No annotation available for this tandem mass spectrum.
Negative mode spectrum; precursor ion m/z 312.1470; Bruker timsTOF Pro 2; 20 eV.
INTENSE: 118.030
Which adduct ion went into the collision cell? [M-H]-
Molecular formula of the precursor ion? C16H18N5O2-
Precursor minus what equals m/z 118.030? C9H14N4O
Composition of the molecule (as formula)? C16H19N5O2
Name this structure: 2-{2-[(3S,4S)-3-methoxy-4-(1H-1,2,3-triazol-4-yl)pyrrolidin-1-yl]ethoxy}benzonitrile
Which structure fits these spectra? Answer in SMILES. COC1CN(CCOc2ccccc2C#N)CC1c1c[nH]nn1
